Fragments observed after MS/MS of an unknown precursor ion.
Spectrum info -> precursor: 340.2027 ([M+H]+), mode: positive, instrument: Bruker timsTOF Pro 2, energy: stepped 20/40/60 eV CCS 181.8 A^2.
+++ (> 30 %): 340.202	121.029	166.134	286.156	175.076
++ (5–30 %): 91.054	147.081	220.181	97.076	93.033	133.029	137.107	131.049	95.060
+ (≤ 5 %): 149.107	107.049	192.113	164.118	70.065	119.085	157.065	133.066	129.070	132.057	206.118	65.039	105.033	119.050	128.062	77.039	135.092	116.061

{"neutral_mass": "339.1947", "precursor_ion": "C20H26N3O2+", "fragments": "286.156 C16H20N3O2+, 166.134 C9H16N3+, 121.029 C7H5O2+", "formula": "C20H25N3O2", "rdbe": "10", "groups": "amide, benzene ring, piperidine, pyrazole", "smiles": "O(c1ccccc1C(=O)N1CCCC(c2cc(C)[nH]n2)C1)C1CCC1"}
